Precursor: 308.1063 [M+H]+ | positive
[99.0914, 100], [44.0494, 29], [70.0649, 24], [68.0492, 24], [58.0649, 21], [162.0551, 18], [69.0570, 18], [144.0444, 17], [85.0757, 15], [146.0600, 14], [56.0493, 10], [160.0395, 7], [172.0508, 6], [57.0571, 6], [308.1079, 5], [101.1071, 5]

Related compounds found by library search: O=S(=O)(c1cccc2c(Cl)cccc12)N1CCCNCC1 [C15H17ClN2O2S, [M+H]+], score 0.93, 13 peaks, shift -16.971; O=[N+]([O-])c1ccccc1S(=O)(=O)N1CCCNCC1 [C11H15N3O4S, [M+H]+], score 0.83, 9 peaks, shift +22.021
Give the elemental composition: C14H17N3O3S
Structural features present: secondary amine; sulfonamide; benzene ring; pyridine
Annotated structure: O=c1[nH]ccc2c(S(=O)(=O)N3CCCNCC3)cccc12
Which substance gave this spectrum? Hydroxyfasudil
Instrument: Orbitrap ID-X
CE: 45% (normalized)
